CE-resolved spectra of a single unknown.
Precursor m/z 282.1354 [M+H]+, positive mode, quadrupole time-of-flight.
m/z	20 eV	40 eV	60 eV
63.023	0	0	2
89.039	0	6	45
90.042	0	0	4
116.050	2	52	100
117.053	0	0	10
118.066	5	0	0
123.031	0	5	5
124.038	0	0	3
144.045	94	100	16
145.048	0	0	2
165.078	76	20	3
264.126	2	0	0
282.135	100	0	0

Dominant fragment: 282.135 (C15H16N5O+) at low energy, 116.050 (C8H6N+) at high energy.
Main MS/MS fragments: 165.078 C7H9N4O+, 144.045 C9H6NO+, 116.050 C8H6N+. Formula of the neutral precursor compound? C15H15N5O. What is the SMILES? O=C(Nc1nnc2n1CCCC2)c1cc2ccccn2c1.
